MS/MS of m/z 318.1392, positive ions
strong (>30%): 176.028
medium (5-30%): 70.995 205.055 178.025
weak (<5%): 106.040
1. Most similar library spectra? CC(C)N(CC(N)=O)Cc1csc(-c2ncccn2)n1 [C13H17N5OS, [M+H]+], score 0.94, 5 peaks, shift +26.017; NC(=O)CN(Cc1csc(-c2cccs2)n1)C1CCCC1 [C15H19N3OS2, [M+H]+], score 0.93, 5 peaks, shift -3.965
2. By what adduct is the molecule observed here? [M+H]+
3. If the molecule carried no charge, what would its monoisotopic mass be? 317.1310
4. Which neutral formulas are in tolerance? C16H25Cl2NO (+1.9 ppm), C15H19N5OS (+2.8 ppm), C13H21FN3O3P (+4.6 ppm), C9H24ClN5O3S (+9.7 ppm); 39 CHNOPSFCl formulas within 10 ppm
5. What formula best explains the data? C15H19N5OS
6. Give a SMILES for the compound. NC(=O)CN(Cc1csc(-c2ncccn2)n1)C1CCCC1
7. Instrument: Bruker timsTOF Pro 2
8. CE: 40 eV
9. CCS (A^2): 172.4
